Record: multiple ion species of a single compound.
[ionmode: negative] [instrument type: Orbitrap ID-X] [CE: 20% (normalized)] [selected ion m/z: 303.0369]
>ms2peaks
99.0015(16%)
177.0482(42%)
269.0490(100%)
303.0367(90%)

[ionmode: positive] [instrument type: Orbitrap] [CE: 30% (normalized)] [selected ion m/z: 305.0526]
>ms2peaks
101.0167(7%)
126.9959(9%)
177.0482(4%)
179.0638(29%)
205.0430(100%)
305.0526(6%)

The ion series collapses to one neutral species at 304.0442 from 303.0369 as [M-H]-; 304.0453 from 305.0526 as [M+H]+.
formula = C13H12N4OS2
fragments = from the [M+H]+ precursor, 205.0430 C10H9N2OS+; 179.0638 C9H11N2S+; 177.0482 C9H9N2S+; 126.9959 C4H3N2OS+; 101.0167 C3H5N2S+
smiles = Cc1cc(C)c2c(N)c(C(=O)Nc3nccs3)sc2n1
